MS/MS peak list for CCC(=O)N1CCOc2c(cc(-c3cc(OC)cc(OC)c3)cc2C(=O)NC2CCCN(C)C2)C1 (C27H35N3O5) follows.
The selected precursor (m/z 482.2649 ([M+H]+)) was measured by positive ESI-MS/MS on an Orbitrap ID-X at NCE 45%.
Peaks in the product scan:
n | m/z | INTENSITY
1 | 70.0650 | 71
2 | 98.0962 | 999
3 | 113.1071 | 27
4 | 269.0809 | 299
5 | 287.0914 | 908
6 | 312.1231 | 174
7 | 368.1488 | 125
8 | 383.1967 | 24
